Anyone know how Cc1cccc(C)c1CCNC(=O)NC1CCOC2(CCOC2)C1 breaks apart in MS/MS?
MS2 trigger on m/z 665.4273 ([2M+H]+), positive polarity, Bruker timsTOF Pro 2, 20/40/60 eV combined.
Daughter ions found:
Small peaks [up to 5%] at m/z 74.061, 150.128.
Mid-size peaks [5 to 30%] at m/z 133.102, 141.091.
Big peaks [over 30%] at m/z 158.118, 193.134, 333.218.
CCS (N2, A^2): 246.1
